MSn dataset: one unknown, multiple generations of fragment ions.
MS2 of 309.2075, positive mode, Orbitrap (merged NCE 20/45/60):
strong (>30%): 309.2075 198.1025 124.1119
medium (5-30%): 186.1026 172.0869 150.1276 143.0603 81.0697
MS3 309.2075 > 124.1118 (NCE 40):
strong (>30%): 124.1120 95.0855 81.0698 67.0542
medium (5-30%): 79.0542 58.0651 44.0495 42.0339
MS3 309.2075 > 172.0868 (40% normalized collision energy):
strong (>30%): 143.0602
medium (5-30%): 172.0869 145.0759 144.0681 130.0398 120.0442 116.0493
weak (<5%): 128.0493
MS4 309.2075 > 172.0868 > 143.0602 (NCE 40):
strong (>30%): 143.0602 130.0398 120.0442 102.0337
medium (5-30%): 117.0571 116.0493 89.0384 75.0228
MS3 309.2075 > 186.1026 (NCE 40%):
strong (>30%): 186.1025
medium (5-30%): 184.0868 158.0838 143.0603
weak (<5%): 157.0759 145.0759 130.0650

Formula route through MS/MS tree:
C19H25N4+ -(C11H11N3)-> C8H14N+
C19H25N4+ -(C9H15N)-> C10H10N3+ -(CH3N)-> C9H7N2+
C19H25N4+ -(C8H13N)-> C11H12N3+
Q: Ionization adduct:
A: [M+H]+
Q: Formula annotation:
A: C19H24N4
Q: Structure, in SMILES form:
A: Cc1nnc(N2CC(N3CC4CCCC4C3)C2)c2ccccc12
